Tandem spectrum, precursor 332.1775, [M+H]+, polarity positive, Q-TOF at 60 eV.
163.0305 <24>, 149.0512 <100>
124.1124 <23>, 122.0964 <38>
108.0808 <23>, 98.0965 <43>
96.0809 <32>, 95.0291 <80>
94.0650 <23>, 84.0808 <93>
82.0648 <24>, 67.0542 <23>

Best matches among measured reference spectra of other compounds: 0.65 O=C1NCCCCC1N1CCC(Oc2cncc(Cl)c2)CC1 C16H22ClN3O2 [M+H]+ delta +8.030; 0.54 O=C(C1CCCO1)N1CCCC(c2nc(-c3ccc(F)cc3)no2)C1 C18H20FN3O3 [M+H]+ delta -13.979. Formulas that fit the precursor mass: C18H22FN3O2 (+1.9 ppm), C15H26ClF4N (+3.7 ppm), C10H27ClFN7S (-5.7 ppm), C13H25N5O3S (+7.3 ppm), C8H26ClN9OS (+9.9 ppm); 37 CHNOPSFCl formulas within 10 ppm. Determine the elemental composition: C18H22FN3O2. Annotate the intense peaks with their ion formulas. 149.0512 C8H6FN2+, 122.0964 C8H12N+, 98.0965 C6H12N+, 95.0291 C6H4F+, 84.0808 C5H10N+. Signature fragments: 84.0808 = tetrahydropyridinium (piperidine type). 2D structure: Fc1cccc(-c2noc(C3CCCN(CC4CCCO4)C3)n2)c1.
